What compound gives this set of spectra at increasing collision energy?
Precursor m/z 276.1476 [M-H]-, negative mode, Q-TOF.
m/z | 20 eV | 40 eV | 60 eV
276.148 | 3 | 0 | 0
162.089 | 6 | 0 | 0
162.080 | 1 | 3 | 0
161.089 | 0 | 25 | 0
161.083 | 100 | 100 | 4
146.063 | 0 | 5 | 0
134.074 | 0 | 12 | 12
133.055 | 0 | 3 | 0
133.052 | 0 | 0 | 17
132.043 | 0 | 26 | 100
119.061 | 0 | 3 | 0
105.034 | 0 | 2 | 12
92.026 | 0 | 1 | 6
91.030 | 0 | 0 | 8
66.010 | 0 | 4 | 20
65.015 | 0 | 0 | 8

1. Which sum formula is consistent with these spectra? C13H19N5O2
2. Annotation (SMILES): CCCc1cc(N(CCC)CC(=O)O)n2ncnc2n1
